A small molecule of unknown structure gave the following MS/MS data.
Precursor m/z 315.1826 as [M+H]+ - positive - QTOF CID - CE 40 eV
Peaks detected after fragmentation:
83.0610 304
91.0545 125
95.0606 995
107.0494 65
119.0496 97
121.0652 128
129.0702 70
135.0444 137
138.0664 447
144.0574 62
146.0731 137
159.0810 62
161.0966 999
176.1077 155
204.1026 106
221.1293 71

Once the [M+H]+ adduct is accounted for, M = 315.1826 - 1.0073 = 314.1753 Da.
formula_candidates=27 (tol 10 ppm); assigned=C17H22N4O2; error=+3.3 ppm; rdbe=9
Taking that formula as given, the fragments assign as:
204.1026 C12H14NO2+, loss of C5H9N3
176.1077 C11H14NO+, loss of C6H9N3O
161.0966 C11H13O+, loss of C6H10N4O
138.0664 C6H8N3O+, loss of C11H15NO
121.0652 C8H9O+, loss of C9H14N4O
119.0496 C8H7O+, loss of C9H16N4O
95.0606 C5H7N2+, loss of C12H16N2O2
91.0545 C7H7+, loss of C10H16N4O2; benzyl/tropylium
83.0610 C4H7N2+, loss of C13H16N2O2
Correct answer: COc1ccc(C2CCN(C(=O)NCc3c[nH]nc3C)C2)cc1 with formula C17H22N4O2
